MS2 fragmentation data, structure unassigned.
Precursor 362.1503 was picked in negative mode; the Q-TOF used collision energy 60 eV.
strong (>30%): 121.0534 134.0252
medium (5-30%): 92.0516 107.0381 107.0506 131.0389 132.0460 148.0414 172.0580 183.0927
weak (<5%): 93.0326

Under [M-H]-, neutral M equals 362.1503 + 1.0073 = 363.1576 Da.
70 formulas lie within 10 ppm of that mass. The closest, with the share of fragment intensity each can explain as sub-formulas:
C13H25N5O5S -0.2 ppm, 100%
C15H22N7O2P +0.9 ppm, 100%
C21H21N3O3 -2.0 ppm, 98%
The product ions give C21H21N3O3 and C13H25N5O5S the same support; formula: C21H21N3O3 (-2.0 ppm, RDBE 13).
Annotated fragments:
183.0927 C12H11N2-, loss of C9H9NO3
148.0414 C8H6NO2-, loss of C13H14N2O
134.0252 C7H4NO2-, loss of C14H16N2O
132.0460 C8H6NO-, loss of C13H14N2O2
131.0389 C8H5NO-, loss of C13H15N2O2
121.0534 C7H7NO-, loss of C14H13N2O2
107.0506 C7H7O-, loss of C14H13N3O2
107.0381 C6H5NO-, loss of C15H15N2O2
92.0516 C6H6N-, loss of C15H14N2O3
Substructures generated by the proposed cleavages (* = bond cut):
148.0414 *C(=O)Nc1ccc(O)c(C)c1
134.0252 *C(=O)Nc1ccc(O)c(*)c1
132.0460 *C(=O)Nc1ccc(*)c(C)c1
131.0389 *C(=O)Nc1ccc(*)c(C)c1
This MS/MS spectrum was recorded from Cc1cc(NC(=O)C2CCOC2c2cnn(-c3ccccc3)c2)ccc1O, which has the formula C21H21N3O3.
